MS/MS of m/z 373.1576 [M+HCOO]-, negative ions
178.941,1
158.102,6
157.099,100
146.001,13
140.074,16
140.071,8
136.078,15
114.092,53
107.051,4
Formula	C16H22F2N2O3
Groups	alcohol; urea; benzene ring
Smiles	O=C(NCCc1ccccc1OC(F)F)NC1CCCCC1O
Name	1-{2-[2-(difluoromethoxy)phenyl]ethyl}-3-(2-hydroxycyclohexyl)urea
Instrument	Bruker timsTOF Pro 2
Collision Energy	40 eV
Ccs	178.7
